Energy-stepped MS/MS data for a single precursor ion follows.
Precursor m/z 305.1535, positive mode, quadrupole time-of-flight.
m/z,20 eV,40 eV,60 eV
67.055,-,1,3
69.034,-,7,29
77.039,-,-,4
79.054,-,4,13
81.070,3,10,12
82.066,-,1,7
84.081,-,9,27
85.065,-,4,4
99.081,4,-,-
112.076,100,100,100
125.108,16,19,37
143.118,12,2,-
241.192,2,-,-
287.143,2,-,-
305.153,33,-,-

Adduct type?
[M+H]+
Major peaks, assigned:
143.118 C7H15N2O+; 125.108 C7H13N2+; 112.076 C6H10NO+; 84.081 C5H10N+; 81.070 C6H9+; 79.054 C6H7+; 69.034 C4H5O+
Deduce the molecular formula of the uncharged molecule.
C13H24N2O4S
Inferred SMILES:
CC1CCC(CS(=O)(=O)N(C)CCN2CCCC2=O)O1
Give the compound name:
N-methyl-1-(5-methyloxolan-2-yl)-N-[2-(2-oxopyrrolidin-1-yl)ethyl]methanesulfonamide
